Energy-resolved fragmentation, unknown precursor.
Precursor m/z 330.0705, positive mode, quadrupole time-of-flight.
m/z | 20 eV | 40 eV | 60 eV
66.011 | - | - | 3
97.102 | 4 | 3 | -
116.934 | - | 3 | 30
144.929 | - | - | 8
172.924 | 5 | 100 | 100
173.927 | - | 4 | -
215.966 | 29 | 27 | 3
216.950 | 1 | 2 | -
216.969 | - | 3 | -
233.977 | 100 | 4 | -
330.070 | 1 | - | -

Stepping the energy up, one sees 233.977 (C7H9BrNO3+) lose its lead to 172.924 (C5H2BrO2+).
Adduct: [M+H]+
Fragments: 233.977 C7H9BrNO3+, 215.966 C7H7BrNO2+, 172.924 C5H2BrO2+, 116.934 C3H2Br+
Formula: C14H20BrNO3
Smiles: C(=O)(NCCOC1CCCCC1C)c1ccc(Br)o1
